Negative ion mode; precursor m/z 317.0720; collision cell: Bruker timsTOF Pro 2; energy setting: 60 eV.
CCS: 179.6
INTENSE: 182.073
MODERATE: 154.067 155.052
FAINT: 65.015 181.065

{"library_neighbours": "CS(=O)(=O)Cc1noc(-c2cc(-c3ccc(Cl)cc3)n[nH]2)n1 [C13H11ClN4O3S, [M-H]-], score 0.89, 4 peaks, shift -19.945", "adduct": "[M-H]-", "formula": "C14H14N4O3S", "groups": "sulfone, benzene ring, pyrazole", "smiles": "Cc1ccc(-c2cc(-c3nc(CS(C)(=O)=O)no3)[nH]n2)cc1"}
